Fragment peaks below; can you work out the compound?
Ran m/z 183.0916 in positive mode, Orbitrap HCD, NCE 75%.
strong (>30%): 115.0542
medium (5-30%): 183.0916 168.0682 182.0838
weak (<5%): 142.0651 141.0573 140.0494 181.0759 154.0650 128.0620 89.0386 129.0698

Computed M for [M+H]+: 183.0916 - 1.0073 = 182.0843
Formula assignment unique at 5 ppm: C12H10N2 (err -0.4 ppm, RDBE 9).
Identify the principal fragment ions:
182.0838 C12H10N2+, loss of H
168.0682 C11H8N2+, loss of a methyl radical (CH3)
Cleavage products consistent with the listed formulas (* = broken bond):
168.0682 *c1nccc2c1[nH]c1ccccc12
Natural-product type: Alkaloids; Tryptophan alkaloids
Source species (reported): Passiflora incarnata, Tribulus terrestris, Passiflora edulis, among others
The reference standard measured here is Harman, C12H10N2, Cc1nccc2c1[nH]c1ccccc12.
